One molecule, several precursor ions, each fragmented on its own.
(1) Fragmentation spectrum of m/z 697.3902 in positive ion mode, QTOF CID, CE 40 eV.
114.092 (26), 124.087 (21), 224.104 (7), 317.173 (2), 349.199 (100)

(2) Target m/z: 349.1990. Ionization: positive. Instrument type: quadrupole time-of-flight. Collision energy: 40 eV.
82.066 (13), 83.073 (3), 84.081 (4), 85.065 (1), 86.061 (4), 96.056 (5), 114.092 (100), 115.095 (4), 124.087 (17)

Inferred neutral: 348.1915 from 697.3902 as [2M+H]+; 348.1917 from 349.1990 as [M+H]+
FORMULA	C16H24N6O3
FRAGMENTS	from the [M+H]+ precursor, 124.087 C6H10N3+, 114.092 C6H12NO+, 96.056 C4H6N3+, 86.061 C4H8NO+, 82.066 C5H8N+
SMILES	CCn1nc(C)c(CNC(=O)c2coc(CN3CCC(OC)C3)n2)n1
